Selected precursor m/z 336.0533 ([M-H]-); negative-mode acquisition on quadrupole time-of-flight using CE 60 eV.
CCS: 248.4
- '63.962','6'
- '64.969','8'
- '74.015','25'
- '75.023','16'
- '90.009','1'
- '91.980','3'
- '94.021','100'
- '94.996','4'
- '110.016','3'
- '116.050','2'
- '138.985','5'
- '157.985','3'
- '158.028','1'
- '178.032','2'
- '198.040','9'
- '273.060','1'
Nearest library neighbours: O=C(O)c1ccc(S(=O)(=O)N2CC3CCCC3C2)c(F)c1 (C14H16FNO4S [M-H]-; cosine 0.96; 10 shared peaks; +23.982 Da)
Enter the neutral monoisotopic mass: 337.0596
Formula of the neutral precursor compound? C13H14F3NO4S
Which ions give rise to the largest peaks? 94.021 C6H3F-; 75.023 C6H3-; 74.015 C6H2-
Annotation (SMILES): CC1(CC(F)F)CN(S(=O)(=O)c2ccc(C(=O)O)cc2F)C1
